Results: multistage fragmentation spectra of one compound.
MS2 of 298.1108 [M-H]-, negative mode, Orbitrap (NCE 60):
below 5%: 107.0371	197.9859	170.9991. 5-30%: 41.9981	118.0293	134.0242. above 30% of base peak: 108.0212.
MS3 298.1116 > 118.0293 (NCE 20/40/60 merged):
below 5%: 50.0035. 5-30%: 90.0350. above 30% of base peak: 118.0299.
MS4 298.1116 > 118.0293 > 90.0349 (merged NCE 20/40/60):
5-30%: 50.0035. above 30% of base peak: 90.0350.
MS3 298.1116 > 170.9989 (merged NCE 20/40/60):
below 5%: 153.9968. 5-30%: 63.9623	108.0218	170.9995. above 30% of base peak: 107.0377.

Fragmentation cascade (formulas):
C14H20NO4S- -(C8H15O)-> C6H5NO3S-
What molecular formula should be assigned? C14H21NO4S. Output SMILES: CCOc1ccc(S(=O)(=O)NC(=O)CC(C)(C)C)cc1.
